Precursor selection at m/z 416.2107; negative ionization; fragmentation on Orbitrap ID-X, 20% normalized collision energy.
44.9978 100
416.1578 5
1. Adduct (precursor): [M+HCOO]-
2. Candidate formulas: C11H29N7O7 (-0.9 ppm), C20H26FN5O (+1.0 ppm), C17H27F2N5O2 (-2.1 ppm), C15H26F5N5 (+4.5 ppm); 19 CHNOPSFCl formulas within 5 ppm
3. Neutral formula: C20H26FN5O
4. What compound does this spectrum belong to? 3-{[1-(4-fluorophenyl)-3-methyl-1H-pyrazol-4-yl]methyl}-1-(octahydroindolizin-1-yl)urea
5. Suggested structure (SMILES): Cc1nn(-c2ccc(F)cc2)cc1CNC(=O)NC1CCN2CCCCC12
